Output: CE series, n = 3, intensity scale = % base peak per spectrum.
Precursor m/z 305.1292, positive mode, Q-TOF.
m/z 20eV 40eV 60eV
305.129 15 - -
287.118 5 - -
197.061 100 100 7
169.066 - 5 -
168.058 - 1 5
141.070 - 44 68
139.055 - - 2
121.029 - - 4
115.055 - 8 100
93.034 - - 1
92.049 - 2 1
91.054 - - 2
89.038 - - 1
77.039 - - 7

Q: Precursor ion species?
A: [M+H]+
Q: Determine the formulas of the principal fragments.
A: 197.061 C13H9O2+, 141.070 C11H9+
Q: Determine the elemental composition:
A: C19H16N2O2
Q: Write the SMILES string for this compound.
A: O=C(NCc1ccccn1)c1ccc(Oc2ccccc2)cc1
Q: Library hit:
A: 4-PHENOXY-N-(PYRIDIN-2-YLMETHYL)BENZAMIDE
